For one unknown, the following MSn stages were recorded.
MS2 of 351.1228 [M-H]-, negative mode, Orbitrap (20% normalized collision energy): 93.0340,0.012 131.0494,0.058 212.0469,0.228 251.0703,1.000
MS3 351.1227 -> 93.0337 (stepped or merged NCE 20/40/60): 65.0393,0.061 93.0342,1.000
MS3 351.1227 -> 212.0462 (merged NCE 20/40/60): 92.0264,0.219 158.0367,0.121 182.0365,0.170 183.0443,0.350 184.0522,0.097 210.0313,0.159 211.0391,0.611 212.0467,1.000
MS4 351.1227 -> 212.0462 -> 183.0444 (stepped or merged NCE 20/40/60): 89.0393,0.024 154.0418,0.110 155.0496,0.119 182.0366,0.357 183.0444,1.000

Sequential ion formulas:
C21H19O5- -(C15H14O4)-> C6H5O-
C21H19O5- -(C8H11O2)-> C13H8O3- -(CHO)-> C12H7O2-
formula: C21H20O5
smiles: c1(OCC#C)ccc(C(=O)c2ccc(OCCCCC(=O)O)cc2)cc1
name: 5-(4-(4-(Prop-2-yn-1-yloxy)benzoyl)phenoxy)pentanoic acid
